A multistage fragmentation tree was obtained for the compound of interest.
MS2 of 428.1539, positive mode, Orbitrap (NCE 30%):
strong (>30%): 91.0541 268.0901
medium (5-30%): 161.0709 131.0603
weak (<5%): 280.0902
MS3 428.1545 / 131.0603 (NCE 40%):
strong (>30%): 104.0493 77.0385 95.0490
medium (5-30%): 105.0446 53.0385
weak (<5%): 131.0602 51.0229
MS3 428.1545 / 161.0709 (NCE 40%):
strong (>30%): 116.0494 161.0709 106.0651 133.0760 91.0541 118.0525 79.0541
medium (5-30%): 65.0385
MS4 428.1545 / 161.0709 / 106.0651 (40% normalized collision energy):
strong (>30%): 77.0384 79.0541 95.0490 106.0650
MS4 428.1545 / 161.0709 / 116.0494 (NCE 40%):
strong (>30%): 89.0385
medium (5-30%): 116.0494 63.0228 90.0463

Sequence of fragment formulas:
C24H22N5OS+, minus C16H15N3OS gives C8H7N2+
C24H22N5OS+, minus C15H13N3S gives C9H9N2O+, minus C2HNO gives C7H8N+
C24H22N5OS+, minus C15H13N3S gives C9H9N2O+, minus CH3NO gives C8H6N+
{"adduct": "[M+H]+", "formula": "C24H21N5OS", "smiles": "Cc1[nH]c(=O)c(C#N)c(C)c1CSc1nnc(-c2ccccc2)n1Cc1ccccc1"}
